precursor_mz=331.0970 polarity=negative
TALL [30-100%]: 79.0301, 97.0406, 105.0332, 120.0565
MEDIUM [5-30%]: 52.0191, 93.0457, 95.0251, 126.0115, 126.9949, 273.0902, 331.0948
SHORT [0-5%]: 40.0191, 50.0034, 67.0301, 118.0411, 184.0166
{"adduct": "[M-H]-", "formula": "C16H17ClN4O2", "fragments": "273.0902 C14H14ClN4-; 120.0565 C6H6N3-; 105.0332 C5H3N3-", "smiles": "Cc1cc2n(CCNC(=O)COc3ccc(Cl)cc3)ccn2n1", "instrument": "Orbitrap ID-X, MSn scans merged into one pseudo-MS2", "collision_energy": "merged NCE 15/20/30/40/60"}
